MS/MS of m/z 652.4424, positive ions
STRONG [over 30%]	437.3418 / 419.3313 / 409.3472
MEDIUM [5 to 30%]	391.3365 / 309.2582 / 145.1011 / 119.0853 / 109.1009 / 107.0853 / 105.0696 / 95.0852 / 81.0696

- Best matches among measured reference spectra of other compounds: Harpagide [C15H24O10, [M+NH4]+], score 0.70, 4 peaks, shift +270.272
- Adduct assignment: [M+NH4]+
- What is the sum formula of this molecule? C36H58O9
- Report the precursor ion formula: C36H62NO9+
- What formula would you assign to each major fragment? 437.3418 C30H45O2+, 419.3313 C30H43O+, 409.3472 C29H45O+, 391.3365 C29H43+, 119.0853 C9H11+
- State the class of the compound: Cucurbitacins
- Substructures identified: aldehyde, alcohol, glycoside, steroid-type tetracycle
- Structure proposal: CC(CC=CC(C)(C)O)C1CCC2(C)C3C(OC4OC(CO)C(O)C(O)C4O)C=C4C(CCC(O)C4(C)C)C3(C=O)CCC12C
- Name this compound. Momordicoside L
- From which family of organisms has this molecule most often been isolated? Cucurbitaceae
- MS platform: Orbitrap ID-X
- CE: stepped or merged NCE 15/20/60
